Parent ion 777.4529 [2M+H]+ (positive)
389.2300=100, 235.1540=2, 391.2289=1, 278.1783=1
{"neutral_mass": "388.2223", "formula": "C19H28N6O3", "fragments": "389.2300 C19H29N6O3+", "instrument": "Bruker timsTOF Pro 2", "collision_energy": "40 eV", "ccs": "271.5"}
